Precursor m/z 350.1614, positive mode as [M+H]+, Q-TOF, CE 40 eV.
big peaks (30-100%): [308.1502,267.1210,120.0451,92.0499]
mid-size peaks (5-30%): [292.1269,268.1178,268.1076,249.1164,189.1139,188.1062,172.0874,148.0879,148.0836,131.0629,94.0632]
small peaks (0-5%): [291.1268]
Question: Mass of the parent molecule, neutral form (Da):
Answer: 349.1539
Question: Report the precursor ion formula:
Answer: C19H20N5O2+
Question: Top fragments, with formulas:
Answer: 308.1502 C17H18N5O+; 189.1139 C10H13N4+; 172.0874 C10H10N3+; 120.0451 C7H6NO+; 92.0499 C6H6N+
Question: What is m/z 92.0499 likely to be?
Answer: C6H6N+
Question: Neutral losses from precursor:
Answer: C2H2O (ketene) to 308.1502
Question: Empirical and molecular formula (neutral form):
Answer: C19H19N5O2
Question: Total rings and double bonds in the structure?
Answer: 13
Question: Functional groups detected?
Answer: amide; benzene ring; pyridine; pyrazole
Question: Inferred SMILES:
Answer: CC(=O)Nc1cc(C)nn1-c1ccc(NC(=O)c2cccnc2C)cc1
